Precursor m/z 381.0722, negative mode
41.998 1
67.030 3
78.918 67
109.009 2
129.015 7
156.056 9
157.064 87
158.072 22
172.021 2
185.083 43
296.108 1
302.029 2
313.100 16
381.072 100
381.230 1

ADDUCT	[M-H]-
FORMULA	C19H19BrN4
DIAGNOSTIC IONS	78.918 = bromide
RDBE	12
SMILES	Brc1cccc(C2(CNC(c3cccnc3)c3ncc[nH]3)CC2)c1
INSTRUMENT	Orbitrap ID-X
COLLISION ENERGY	stepped or merged NCE 20/30/60
